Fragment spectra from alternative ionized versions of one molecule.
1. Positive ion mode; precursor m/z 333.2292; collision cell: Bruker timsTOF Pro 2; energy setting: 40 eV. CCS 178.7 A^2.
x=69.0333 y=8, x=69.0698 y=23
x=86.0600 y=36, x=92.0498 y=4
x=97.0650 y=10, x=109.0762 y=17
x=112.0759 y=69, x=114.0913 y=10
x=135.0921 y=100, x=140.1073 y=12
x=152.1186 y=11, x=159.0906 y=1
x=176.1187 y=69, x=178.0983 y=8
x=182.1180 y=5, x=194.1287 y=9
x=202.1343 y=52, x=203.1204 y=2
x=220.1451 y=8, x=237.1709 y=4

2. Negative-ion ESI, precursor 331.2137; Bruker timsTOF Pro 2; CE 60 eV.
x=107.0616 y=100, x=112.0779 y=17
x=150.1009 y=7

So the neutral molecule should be 332.2219 from 333.2292 as [M+H]+, 332.2210 from 331.2137 as [M-H]-.
- State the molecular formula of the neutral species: C18H28N4O2
- Main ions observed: from the [M-H]- precursor, 112.0779 C6H10NO-; 107.0616 C6H7N2-
- Output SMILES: Cc1cccc(NCCNC(=O)CC(C)NC(=O)C2CCCC2)n1
